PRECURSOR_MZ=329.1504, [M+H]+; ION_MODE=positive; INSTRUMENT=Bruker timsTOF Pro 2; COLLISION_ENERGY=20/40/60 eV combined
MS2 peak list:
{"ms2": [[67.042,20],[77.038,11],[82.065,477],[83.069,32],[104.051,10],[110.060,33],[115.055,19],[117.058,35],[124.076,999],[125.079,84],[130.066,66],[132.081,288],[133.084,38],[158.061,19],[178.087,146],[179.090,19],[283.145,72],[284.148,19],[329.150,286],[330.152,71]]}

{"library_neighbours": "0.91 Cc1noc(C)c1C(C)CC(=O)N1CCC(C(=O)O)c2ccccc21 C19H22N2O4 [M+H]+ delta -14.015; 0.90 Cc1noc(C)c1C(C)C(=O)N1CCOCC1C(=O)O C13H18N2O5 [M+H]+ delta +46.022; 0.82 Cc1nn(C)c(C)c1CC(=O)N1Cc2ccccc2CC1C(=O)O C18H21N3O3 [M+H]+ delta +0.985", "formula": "C18H20N2O4", "precursor_ion": "C18H21N2O4+", "name": "1-[2-(3,5-dimethyl-1,2-oxazol-4-yl)propanoyl]-1,2,3,4-tetrahydroquinoline-4-carboxylic acid", "smiles": "Cc1noc(C)c1C(C)C(=O)N1CCC(C(=O)O)c2ccccc21"}
